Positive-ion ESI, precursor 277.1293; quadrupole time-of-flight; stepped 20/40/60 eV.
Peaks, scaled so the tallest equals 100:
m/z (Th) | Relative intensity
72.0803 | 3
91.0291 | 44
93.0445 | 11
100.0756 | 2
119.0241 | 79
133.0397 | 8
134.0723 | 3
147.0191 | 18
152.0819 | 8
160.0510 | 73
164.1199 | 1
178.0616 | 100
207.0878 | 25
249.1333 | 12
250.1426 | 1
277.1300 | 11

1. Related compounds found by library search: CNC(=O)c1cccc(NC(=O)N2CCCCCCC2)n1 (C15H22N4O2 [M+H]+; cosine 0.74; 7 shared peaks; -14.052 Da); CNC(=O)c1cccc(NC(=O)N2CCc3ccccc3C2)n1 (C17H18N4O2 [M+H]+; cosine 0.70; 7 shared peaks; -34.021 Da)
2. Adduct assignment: [M+H-NH3]+
3. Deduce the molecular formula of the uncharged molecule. C13H19N5O3
4. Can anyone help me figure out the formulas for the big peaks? 207.0878 C9H11N4O2+; 178.0616 C8H8N3O2+; 160.0510 C8H6N3O+; 119.0241 C6H3N2O+; 91.0291 C5H3N2+
5. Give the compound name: 6-{[(2-carbamoyl-2,2-dimethylethyl)carbamoyl]amino}-N-methylpyridine-2-carboxamide
6. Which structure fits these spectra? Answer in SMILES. c1(C(=O)NC)cccc(NC(=O)NCC(C)(C)C(N)=O)n1
